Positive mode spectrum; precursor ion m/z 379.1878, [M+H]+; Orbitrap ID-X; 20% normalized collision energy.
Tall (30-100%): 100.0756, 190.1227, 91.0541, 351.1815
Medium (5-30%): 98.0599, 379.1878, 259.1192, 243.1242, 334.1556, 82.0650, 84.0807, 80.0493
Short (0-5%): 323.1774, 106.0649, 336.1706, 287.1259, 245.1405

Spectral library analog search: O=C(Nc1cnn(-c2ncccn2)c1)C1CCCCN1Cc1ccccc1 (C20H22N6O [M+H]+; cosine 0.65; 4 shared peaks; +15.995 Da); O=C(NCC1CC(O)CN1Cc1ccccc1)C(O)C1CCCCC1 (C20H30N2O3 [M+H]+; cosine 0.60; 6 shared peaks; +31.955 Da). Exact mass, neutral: 378.1804. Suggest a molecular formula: C20H22N6O2. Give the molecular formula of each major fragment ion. 190.1227 C12H16NO+, 100.0756 C5H10NO+, 98.0599 C5H8NO+, 91.0541 C7H7+, 84.0807 C5H10N+, 82.0650 C5H8N+, 80.0493 C5H6N+. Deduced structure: O=C(CN1CCC(OCc2ccccc2)C1)Nc1cccc(-c2nn[nH]n2)c1. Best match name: 2-[3-(benzyloxy)pyrrolidin-1-yl]-N-[3-(2H-1,2,3,4-tetrazol-5-yl)phenyl]acetamide.
